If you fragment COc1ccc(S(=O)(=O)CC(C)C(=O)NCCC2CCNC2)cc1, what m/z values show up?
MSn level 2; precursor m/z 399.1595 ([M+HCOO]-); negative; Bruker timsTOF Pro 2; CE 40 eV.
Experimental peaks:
**+++ [over 30%]** 171.0115 [C7H7O3S-]
**++ [5 to 30%]** 107.0494 [C7H7O-]	155.9886 [C6H4O3S-]
**+ [up to 5%]** 108.0211	108.0522
